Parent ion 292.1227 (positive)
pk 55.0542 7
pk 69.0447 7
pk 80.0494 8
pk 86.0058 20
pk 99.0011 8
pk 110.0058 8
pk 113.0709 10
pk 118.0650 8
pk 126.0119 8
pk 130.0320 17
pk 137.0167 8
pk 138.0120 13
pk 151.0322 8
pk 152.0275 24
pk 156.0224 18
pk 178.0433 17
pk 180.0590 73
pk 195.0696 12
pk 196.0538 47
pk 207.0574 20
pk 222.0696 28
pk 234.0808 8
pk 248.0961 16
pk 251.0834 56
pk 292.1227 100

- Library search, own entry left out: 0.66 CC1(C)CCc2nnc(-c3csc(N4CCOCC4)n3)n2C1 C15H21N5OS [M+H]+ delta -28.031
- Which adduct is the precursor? [M+H]+
- Exact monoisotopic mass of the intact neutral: 291.1154
- Neutral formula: C13H17N5OS
- Give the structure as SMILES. c1sc(N2CCOCC2)nc1-c1nnc2n1CCCC2
- Instrument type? Orbitrap ID-X
- CE: NCE 60
